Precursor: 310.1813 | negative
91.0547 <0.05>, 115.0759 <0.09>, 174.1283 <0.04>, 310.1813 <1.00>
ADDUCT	[M-H]-
CANDIDATE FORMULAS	C20H25NO2 (+0.2 ppm), C11H27FN5O2P (-0.2 ppm), C10H23F2N7O2 (+1.4 ppm), C13H25N7S (-2.1 ppm), C15H25F4NO (+4.3 ppm); 11 CHNOPSFCl formulas within 5 ppm
FORMULA	C20H25NO2
SMILES	CC(C)CC(C(=O)O)N(Cc1ccccc1)Cc1ccccc1
NAME	N,N-dibenzylleucine
INSTRUMENT	Orbitrap ID-X
COLLISION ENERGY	NCE 20
